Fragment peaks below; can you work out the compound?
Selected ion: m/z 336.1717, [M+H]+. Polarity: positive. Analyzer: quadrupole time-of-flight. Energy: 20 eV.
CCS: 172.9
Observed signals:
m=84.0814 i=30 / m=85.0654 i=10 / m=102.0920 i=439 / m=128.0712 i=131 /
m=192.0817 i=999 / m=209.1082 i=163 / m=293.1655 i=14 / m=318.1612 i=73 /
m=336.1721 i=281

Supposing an [M+H]+ ion, M works out to 336.1717 - 1.0073 = 335.1644 Da.
Candidates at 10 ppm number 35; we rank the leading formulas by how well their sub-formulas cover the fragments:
C11H23FN7O2P +2.8 ppm, 100%
C20H21N3O2 +3.1 ppm, 100%
C10H19F2N9O2 +4.3 ppm, 100%
Fragment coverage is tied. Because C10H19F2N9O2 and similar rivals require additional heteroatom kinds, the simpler C20H21N3O2 is chosen (+3.1 ppm; RDBE 12).
Formulas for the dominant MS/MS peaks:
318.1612 C20H20N3O+, loss of water (H2O)
209.1082 C14H13N2+, loss of C6H9NO2
192.0817 C14H10N+, loss of C6H12N2O2
128.0712 C6H10NO2+, loss of C14H12N2
102.0920 C5H12NO+, loss of C15H10N2O
Fragment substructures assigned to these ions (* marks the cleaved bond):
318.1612 *CC1CCCN1C(=O)NCc1ccc(-c2ccccc2C#N)cc1
209.1082 *NCc1ccc(-c2ccccc2C#N)cc1
192.0817 *Cc1ccc(-c2ccccc2C#N)cc1
128.0712 *C(=O)N1CCCC1CO
Spectrum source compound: N#Cc1ccccc1-c1ccc(CNC(=O)N2CCCC2CO)cc1, C20H21N3O2.
